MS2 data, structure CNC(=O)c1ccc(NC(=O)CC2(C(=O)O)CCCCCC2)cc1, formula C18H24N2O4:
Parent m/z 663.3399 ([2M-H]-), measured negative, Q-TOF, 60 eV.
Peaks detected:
peak_list = {92.050: (9, "C6H6N-"), 149.073: (100, "C8H9N2O-"), 181.086: (17, "C10H13O3-"), 287.178: (4, "C17H23N2O2-"), 313.155: (5, "C18H21N2O3-")}
Collision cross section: 253.6
